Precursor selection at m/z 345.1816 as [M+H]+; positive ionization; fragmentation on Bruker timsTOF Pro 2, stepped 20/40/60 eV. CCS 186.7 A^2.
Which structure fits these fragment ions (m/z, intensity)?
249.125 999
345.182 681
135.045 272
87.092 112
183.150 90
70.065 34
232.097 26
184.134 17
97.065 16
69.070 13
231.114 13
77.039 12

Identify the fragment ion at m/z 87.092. C4H11N2+
Diagnostic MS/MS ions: 135.045 = methylenedioxybenzyl or methoxybenzoyl, 70.065 = pyrrolinium (proline/pyrrolidine immonium)
Best-fit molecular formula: C19H24N2O4
SMILES: O=C(Cc1ccc2c(c1)OCO2)NC1CCN(C(=O)C2CCCC2)C1
